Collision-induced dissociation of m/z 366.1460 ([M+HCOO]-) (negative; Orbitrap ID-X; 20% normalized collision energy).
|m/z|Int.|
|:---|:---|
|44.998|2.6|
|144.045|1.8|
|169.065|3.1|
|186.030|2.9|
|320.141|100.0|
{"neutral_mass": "321.1477", "formula": "C19H19N3O2", "fragments": "320.141 C19H18N3O2-", "neutral_losses": "CH2O2 (formic acid from the adduct) to 320.141", "rdbe": "12", "groups": "amide, aniline nitrogen, benzene ring, pyridine", "smiles": "CN(CCNC(=O)c1cc(=O)[nH]c2ccccc12)c1ccccc1"}
